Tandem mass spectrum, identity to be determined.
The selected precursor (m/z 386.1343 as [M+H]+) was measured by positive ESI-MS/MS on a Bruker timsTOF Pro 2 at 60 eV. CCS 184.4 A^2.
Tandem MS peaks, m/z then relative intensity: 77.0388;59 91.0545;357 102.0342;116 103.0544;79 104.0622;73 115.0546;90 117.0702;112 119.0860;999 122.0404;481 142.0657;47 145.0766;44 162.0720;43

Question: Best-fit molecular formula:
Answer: C20H20FN3O2S
Question: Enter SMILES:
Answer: Cc1ccc(C)c(CS(=O)(=O)c2nnc(-c3ccccc3F)n2C2CC2)c1
Question: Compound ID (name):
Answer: 4-cyclopropyl-3-[(2,5-dimethylphenyl)methanesulfonyl]-5-(2-fluorophenyl)-4H-1,2,4-triazole
